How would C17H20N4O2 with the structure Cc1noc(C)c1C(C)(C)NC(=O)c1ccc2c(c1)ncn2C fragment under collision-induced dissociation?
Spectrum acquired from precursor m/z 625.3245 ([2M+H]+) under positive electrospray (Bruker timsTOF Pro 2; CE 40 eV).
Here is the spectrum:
Tall [30-100%]: 313.1668 | Medium [5-30%]: 138.0924	176.0828
CCS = 241.9
